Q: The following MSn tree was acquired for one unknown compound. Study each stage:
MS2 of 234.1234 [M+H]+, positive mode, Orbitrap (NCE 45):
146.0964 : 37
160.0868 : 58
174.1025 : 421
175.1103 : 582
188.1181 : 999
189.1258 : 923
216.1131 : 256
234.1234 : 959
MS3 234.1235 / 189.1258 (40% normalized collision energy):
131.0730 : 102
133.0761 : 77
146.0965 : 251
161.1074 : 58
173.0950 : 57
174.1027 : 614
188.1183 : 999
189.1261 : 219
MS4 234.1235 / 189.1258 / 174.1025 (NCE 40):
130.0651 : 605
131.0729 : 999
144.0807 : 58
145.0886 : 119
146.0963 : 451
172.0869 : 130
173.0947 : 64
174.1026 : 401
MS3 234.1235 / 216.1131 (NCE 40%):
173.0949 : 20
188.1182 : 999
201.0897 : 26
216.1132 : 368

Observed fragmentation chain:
C12H16N3O2+, minus CHO2 gives C11H15N3+, minus CH3 gives C10H12N3+
C12H16N3O2+, minus H2O gives C12H14N3O+
Question: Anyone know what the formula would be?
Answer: C12H15N3O2
Question: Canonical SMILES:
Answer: Cc1nc2c(c(C)nn2C)c(C)c1CC(=O)O
